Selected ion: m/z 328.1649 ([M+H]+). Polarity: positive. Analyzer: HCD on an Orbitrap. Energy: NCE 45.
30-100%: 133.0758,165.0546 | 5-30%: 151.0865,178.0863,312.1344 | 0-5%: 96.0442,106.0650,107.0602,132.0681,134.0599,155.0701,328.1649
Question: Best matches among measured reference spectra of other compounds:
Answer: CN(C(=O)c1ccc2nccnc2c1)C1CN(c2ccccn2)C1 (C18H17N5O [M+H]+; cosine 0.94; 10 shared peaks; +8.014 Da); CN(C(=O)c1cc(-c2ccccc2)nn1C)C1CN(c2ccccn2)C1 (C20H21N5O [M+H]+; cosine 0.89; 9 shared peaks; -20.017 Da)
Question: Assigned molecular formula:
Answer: C18H21N3O3
Question: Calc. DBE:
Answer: 10
Question: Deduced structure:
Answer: COc1ccc(C(=O)N(C)C2CN(c3ccccn3)C2)cc1OC
